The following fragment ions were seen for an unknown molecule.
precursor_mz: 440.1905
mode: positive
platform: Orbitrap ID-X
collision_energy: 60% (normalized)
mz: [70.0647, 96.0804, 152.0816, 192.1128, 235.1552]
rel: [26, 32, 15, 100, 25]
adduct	[M+H]+
formula	C20H24F3N5O3
groups	amide; tertiary amine; benzene ring; piperidine; trifluoromethyl
smiles	Cn1nc(C2CCN(CC(=O)Nc3ccc(OC(F)(F)F)cc3)CC2)n(C2CC2)c1=O
